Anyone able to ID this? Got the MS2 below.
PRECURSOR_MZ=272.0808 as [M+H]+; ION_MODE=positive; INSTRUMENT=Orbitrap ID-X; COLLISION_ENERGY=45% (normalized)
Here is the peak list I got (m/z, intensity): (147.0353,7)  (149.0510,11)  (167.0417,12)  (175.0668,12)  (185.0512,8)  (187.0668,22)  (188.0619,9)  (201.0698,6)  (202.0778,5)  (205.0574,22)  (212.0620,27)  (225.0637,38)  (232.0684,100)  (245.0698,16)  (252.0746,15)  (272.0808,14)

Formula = C12H9F4N3
Smiles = c1cc(F)cc2c(NC3CC3C(F)(F)F)ncnc12
